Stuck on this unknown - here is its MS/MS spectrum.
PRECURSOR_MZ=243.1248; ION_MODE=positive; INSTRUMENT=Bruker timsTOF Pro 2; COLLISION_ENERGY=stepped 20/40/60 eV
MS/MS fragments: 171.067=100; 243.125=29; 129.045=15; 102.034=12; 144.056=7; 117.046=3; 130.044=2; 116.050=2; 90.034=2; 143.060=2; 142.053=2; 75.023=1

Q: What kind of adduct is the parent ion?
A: [M+H]+
Q: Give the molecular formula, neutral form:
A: C13H14N4O
Q: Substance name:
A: 3-[1-(2-hydroxy-2-methylpropyl)-1H-1,2,4-triazol-5-yl]benzonitrile
Q: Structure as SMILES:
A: CC(C)(O)Cn1ncnc1-c1cccc(C#N)c1
